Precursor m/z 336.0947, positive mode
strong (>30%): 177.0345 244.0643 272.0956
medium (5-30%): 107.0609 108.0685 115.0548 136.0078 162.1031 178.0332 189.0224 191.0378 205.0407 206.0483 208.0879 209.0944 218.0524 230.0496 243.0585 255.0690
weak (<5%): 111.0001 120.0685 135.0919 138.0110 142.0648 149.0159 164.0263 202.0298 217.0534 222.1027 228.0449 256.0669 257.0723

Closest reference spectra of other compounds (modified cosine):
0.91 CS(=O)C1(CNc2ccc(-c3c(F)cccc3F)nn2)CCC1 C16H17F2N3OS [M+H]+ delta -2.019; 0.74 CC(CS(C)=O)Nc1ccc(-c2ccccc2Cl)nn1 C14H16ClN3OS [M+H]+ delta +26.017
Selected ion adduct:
[M+H]+
Candidate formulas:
C9H12F3N9S (-4.2 ppm), C16H18ClN3OS (+4.5 ppm), C8H13F4N5O5 (+6.4 ppm), C8H19F2N5O3S2 (-6.9 ppm), C11H23Cl2NO6 (-8.4 ppm); 81 CHNOPSFCl formulas within 10 ppm
Q: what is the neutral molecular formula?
C16H18ClN3OS
Write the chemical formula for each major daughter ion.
272.0956 C15H15ClN3+, 244.0643 C13H11ClN3+, 206.0483 C10H9ClN3+, 191.0378 C10H8ClN2+, 189.0224 C10H6ClN2+
Give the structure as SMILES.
O=S(C)C1(CNc2ccc(-c3ccccc3Cl)nn2)CCC1
Which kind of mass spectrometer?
Bruker timsTOF Pro 2
Energy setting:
40 eV
